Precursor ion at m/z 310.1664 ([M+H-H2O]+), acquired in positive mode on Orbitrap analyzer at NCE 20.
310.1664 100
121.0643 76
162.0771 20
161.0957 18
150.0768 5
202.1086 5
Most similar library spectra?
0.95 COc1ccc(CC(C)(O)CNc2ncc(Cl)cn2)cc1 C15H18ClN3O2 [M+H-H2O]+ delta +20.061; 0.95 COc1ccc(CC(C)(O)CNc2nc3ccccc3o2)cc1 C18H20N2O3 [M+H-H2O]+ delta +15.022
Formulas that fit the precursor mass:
C17H21N5O2 (+0.5 ppm), C12H24F3N5S (-2.3 ppm), C14H22FN5O3 (-3.0 ppm), C15H26N3O3P (-4.6 ppm), C16H25NO6 (+4.6 ppm); 14 CHNOPSFCl formulas within 5 ppm
Neutral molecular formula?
C17H21N5O2
Can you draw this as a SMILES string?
COc1ccc(CC(C)(O)CNc2ncnc3c2ncn3C)cc1
